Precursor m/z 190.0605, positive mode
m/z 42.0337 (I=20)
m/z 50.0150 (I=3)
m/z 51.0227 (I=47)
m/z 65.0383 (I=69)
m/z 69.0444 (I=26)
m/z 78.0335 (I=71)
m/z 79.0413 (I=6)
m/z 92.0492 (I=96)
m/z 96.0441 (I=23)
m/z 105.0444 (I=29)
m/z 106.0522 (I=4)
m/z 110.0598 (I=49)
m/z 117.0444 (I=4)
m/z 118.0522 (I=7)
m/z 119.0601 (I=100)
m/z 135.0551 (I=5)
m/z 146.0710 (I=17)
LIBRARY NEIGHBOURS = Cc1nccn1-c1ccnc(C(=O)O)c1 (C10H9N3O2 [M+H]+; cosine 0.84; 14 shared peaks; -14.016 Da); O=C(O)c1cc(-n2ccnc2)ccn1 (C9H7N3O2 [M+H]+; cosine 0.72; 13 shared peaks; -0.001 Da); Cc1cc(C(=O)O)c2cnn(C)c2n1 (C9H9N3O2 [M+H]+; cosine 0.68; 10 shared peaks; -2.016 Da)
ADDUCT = [M+H]+
FORMULA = C9H7N3O2
FRAGMENTS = 146.0710 C8H8N3+; 96.0441 C5H6NO+; 79.0413 C5H5N+; 78.0335 C5H4N+; 69.0444 C3H5N2+
NEUTRAL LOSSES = CO2 (carbon dioxide) to 146.0710
RDBE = 8
GROUPS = carboxylic acid; pyridine; imidazole
SMILES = O=C(O)c1ccc(-n2ccnc2)cn1
NAME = 5-(1H-Imidazol-1-yl)picolinic acid
INSTRUMENT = Orbitrap ID-X
COLLISION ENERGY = NCE 60%
